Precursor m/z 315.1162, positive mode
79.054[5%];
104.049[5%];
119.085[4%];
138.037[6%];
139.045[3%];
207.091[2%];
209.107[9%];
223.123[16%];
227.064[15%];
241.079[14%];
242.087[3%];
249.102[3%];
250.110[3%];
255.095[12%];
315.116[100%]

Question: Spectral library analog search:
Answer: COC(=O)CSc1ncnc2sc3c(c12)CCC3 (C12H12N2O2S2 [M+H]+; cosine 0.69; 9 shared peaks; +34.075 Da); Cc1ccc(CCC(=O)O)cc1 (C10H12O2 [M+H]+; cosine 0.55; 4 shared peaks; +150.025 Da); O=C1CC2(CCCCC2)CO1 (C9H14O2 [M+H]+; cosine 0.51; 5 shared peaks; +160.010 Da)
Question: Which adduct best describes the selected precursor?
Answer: [M+H]+
Question: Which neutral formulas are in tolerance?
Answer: C17H18N2O2S (+0.1 ppm), C12H21F2O5P (-1.7 ppm), C25H14 (-2.0 ppm), C14H16F2N2O4 (+3.5 ppm), C12H13F3N6O (-4.4 ppm); 25 CHNOPSFCl formulas within 5 ppm
Question: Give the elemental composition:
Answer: C17H18N2O2S
Question: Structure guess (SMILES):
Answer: COC(=O)CSc1nc(-c2ccccc2)nc2c1CCCC2
Question: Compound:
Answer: methyl 2-[(2-phenyl-5,6,7,8-tetrahydroquinazolin-4-yl)sulfanyl]acetate
Question: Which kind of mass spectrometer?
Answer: Orbitrap ID-X
Question: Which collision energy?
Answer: stepped or merged NCE 20/60
